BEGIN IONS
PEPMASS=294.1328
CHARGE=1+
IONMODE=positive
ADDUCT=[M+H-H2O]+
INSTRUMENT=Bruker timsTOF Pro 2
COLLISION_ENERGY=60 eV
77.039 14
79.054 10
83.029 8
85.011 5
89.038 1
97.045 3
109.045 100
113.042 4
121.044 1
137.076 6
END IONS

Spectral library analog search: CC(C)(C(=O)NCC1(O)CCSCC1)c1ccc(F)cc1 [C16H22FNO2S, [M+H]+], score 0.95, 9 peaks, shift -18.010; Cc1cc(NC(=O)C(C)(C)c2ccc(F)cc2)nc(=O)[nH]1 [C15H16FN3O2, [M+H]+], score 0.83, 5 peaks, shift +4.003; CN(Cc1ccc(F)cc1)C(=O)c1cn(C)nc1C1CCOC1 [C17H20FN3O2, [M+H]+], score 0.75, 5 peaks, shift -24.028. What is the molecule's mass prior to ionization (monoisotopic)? 311.1355. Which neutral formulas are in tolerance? C16H22FNO2S (+1.8 ppm), C13H23F2NO3S (-1.9 ppm), C16H19F2NO3 (+9.0 ppm); 27 CHNOPSFCl formulas within 10 ppm. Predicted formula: C16H22FNO2S. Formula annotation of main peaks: 109.045 C7H6F+, 79.054 C6H7+, 77.039 C6H5+. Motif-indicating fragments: 109.045 = fluorobenzyl, 77.039 = phenyl. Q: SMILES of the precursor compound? CC(C)(C(=O)NCC1(O)CCSCC1)c1cccc(F)c1.
